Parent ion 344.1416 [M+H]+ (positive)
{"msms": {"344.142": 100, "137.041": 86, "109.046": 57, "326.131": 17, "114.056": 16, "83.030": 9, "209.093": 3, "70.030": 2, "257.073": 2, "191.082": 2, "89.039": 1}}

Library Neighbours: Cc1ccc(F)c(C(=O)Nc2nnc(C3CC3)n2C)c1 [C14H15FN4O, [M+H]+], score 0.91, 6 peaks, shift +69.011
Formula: C18H18FN3O3
Groups: amide; benzene ring; pyridine; morpholine; aryl fluoride
Smiles: Cc1ccc(C(=O)Nc2ccc(C(=O)N3CCOCC3)cn2)cc1F
Instrument: Bruker timsTOF Pro 2
Collision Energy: 20/40/60 eV combined
Ccs: 189.4
